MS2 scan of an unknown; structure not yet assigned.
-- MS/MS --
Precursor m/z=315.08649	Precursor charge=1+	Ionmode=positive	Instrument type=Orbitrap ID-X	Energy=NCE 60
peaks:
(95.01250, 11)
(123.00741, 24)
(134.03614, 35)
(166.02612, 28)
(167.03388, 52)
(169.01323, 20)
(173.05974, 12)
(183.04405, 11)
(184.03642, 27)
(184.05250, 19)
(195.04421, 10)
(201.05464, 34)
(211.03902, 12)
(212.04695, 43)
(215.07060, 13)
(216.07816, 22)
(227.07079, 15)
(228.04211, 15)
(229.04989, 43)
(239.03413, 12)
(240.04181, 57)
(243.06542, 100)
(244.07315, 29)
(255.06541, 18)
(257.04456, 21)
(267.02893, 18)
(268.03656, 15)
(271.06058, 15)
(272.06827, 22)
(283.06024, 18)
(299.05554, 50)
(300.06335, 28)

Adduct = [M+H]+
Neutral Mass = 314.0790
Precursor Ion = C17H15O6+
Fragments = 300.06335 C16H12O6+; 299.05554 C16H11O6+; 243.06542 C14H11O4+; 240.04181 C14H8O4+; 134.03614 C8H6O2+
Neutral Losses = CH3 (a methyl radical) to 300.06335
Formula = C17H14O6
Class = Phenylpropanoids and polyketides > Isoflavonoids > O-methylated isoflavonoids
Groups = phenol; methoxy; benzene ring
Smiles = c1cc(-c2coc3cc(O)c(OC)cc3c2=O)cc(O)c1OC
Name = Odoratin
Reported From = Dipteryx odorata, Astragalus mongholicus, Astragalus membranaceus, Dalbergia parviflora and 2 more
